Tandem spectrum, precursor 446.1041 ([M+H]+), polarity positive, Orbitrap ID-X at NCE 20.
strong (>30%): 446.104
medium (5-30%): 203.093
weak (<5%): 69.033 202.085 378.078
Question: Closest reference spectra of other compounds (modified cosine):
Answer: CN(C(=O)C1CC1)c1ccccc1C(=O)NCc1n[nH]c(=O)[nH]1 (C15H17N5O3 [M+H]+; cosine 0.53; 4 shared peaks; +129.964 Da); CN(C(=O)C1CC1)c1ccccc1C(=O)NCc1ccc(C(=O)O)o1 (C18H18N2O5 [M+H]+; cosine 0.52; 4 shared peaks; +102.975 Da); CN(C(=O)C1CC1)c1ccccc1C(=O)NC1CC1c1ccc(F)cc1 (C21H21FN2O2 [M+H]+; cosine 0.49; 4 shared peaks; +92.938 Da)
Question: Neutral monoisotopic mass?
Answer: 445.0975
Question: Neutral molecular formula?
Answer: C20H20ClN5O3S
Question: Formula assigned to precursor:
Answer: C20H21ClN5O3S+
Question: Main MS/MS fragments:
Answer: 378.078 C16H17ClN5O2S+; 203.093 C10H11N4O+
Question: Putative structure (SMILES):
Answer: O=S(=O)(c1cccc(Cl)c1)N1CCN(c2ccc(-c3noc(C4CC4)n3)cn2)CC1
